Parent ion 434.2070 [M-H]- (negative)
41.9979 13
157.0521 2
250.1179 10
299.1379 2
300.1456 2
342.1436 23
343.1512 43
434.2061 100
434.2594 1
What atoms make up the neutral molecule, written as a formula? C25H29N3O4
What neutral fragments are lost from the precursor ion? C7H8 (toluene) to 342.1436
Notable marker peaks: 41.9979 = cyanate
What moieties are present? lactam; urea; benzene ring
Assigned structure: CC(C)OCCCN1CC2=C(C1=O)C(c1ccc(OCc3ccccc3)cc1)NC(=O)N2
Which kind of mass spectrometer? Orbitrap ID-X
CE: NCE 20
